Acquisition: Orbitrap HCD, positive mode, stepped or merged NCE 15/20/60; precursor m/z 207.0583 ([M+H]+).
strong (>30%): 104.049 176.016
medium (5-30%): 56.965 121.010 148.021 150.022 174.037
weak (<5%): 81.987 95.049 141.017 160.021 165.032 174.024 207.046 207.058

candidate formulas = C9H12ClFO2 (+0.2 ppm), C10H10N2OS (-1.7 ppm), C4H9F3N2O4 (-2.0 ppm); 6 CHNOPSFCl formulas within 5 ppm
formula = C10H10N2OS
fragments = 176.016 C9H6NOS+; 148.021 C8H6NS+
neutral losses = CH5N (methylamine) to 176.016
smiles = c1(-n2cccc2)ccsc1C(=O)NC
